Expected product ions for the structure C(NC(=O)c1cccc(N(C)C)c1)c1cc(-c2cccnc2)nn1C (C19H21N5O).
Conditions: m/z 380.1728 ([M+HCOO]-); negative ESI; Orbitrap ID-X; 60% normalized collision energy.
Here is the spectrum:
m/z	I(rel)
44.9976	100
54.0343	41
103.0295	12
158.0715	12
